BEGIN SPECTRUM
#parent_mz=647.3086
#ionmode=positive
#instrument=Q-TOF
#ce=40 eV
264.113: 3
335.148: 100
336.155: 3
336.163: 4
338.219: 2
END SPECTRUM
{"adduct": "[2M+Na]+", "formula": "C17H20N4O2", "fragments": "335.148 C17H20N4NaO2+", "groups": "amide; benzene ring; pyrazole", "smiles": "CC(=O)N1CC(C(=O)Nc2cc(-c3cc(C)cc(C)c3)n[nH]2)C1", "name": "1-acetyl-N-[3-(3,5-dimethylphenyl)-1H-pyrazol-5-yl]azetidine-3-carboxamide"}
